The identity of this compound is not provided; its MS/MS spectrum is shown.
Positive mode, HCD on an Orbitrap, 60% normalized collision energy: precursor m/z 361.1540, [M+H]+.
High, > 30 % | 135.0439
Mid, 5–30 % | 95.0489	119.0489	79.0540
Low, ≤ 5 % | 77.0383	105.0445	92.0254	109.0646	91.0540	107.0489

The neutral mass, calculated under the [M+H]+ assumption, is 361.1540 - 1.0073 = 360.1467 Da.
Considering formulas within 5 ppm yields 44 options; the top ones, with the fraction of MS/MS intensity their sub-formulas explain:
C14H24N4O5S 0.0 ppm, 100%
C17H21ClN6O +0.5 ppm, 100%
C22H20N2O3 -1.9 ppm, 100%
Parsimony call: C22H20N2O3 (-1.9 ppm, RDBE 14) beats C14H24N4O5S, which covers the fragments equally but needs more heteroatom kinds.
Fragment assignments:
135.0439 C8H7O2+, loss of C14H14N2O; methylenedioxybenzyl or methoxybenzoyl
119.0489 C8H7O+, loss of C14H14N2O2
95.0489 C6H7O+, loss of C16H14N2O2
79.0540 C6H7+, loss of C16H14N2O3
77.0383 C6H5+, loss of C16H16N2O3; phenyl
Taken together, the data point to COc1ccccc1C(=O)Nc1cccc(NC(=O)c2cccc(C)c2)c1 (C22H20N2O3).
